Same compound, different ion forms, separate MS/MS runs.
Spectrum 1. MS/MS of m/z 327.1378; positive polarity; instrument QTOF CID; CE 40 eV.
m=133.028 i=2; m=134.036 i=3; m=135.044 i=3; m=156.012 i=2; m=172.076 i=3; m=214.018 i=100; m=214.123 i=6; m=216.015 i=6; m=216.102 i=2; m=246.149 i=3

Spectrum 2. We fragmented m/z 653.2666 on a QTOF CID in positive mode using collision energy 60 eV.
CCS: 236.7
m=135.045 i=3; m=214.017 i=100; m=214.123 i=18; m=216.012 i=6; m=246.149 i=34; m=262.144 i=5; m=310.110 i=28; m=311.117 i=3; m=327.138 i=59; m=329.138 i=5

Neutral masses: 326.1305 from 327.1378 as [M+H]+; 326.1297 from 653.2666 as [2M+H]+.
{"formula": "C15H22N2O4S", "fragments": "from the [2M+H]+ precursor, 310.110 C15H20NO4S+, 246.149 C15H20NO2+, 214.123 C14H16NO+, 214.017 C8H8NO4S+, 135.045 C8H7O2+", "smiles": "COc1ccc(S(N)(=O)=O)cc1C(=O)N1CC(C)CC(C)C1"}
